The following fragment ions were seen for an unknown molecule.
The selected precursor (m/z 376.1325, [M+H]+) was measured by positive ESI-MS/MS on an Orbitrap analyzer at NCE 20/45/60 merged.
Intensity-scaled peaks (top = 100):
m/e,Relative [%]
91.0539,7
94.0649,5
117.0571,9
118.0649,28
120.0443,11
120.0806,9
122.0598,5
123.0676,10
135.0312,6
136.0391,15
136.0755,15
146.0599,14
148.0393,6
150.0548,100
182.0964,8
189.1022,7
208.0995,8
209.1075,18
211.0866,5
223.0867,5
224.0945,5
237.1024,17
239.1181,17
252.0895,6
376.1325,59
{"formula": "C18H21N3O4S", "smiles": "CCNS(=O)(=O)c1ccc2c(c1)N(C(=O)Cc1ccc(OC)cn1)CC2", "name": "N-ethyl-1-[2-(5-methoxypyridin-2-yl)acetyl]-2,3-dihydro-1H-indole-6-sulfonamide"}
